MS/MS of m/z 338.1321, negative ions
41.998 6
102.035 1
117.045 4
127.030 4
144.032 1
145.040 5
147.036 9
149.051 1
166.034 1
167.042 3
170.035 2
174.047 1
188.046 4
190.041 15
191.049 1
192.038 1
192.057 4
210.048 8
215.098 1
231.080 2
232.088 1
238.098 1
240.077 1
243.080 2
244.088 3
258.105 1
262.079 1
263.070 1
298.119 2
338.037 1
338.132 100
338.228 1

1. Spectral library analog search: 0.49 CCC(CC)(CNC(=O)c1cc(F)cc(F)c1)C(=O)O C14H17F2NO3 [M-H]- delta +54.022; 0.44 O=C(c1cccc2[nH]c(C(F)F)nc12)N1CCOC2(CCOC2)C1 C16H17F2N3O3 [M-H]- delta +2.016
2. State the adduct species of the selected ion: [M-H]-
3. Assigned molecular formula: C16H19F2N3O3
4. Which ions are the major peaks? 147.036 C8H4FN2-; 145.040 C8H5N2O-; 127.030 C8H3N2-; 117.045 C7H5N2-; 41.998 CNO-
5. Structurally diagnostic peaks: 41.998 = cyanate
6. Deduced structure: O=C(NC1(CCO)CCOCC1)c1cccc2[nH]c(C(F)F)nc12
7. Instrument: Orbitrap ID-X
8. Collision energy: NCE 20/60 merged
